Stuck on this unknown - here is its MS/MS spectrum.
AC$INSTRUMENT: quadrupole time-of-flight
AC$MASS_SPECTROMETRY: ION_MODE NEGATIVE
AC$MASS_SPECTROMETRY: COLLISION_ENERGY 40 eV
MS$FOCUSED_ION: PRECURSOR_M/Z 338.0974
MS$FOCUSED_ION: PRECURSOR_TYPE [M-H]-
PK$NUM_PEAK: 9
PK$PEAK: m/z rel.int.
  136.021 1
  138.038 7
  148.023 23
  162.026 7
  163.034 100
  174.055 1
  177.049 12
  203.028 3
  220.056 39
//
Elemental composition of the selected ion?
C18H16N3O2S-
Molecular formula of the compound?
C18H17N3O2S
rdbe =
12
Title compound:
N-{[(4-methyl-1,3-benzothiazol-2-yl)carbamoyl]methyl}-2-phenylacetamide
Top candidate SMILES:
Cc1cccc2sc(NC(=O)CNC(=O)Cc3ccccc3)nc12
